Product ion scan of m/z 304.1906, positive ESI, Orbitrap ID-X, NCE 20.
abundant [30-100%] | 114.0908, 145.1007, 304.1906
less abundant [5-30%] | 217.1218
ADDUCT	[M+H]+
NEUTRAL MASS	303.1834
CANDIDATE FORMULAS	C18H25NO3 (-0.4 ppm), C13H26ClN5O (+2.4 ppm), C11H25N7OS (-2.7 ppm), C13H25F4NO2 (+3.9 ppm), C11H22FN7O2 (+4.7 ppm); 9 CHNOPSFCl formulas within 5 ppm
FORMULA	C18H25NO3
FRAGMENTS	217.1218 C14H17O2+; 145.1007 C11H13+; 114.0908 C6H12NO+
NEUTRAL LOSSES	C4H9NO (morpholine) to 217.1218
GROUPS	ester, tertiary amine, benzene ring, morpholine
SMILES	C(CN1CCOCC1)OC(=O)C1(c2ccccc2)CCCC1
NAME	2-(4-morpholinyl)ethyl 1-phenylcyclopentanecarboxylate
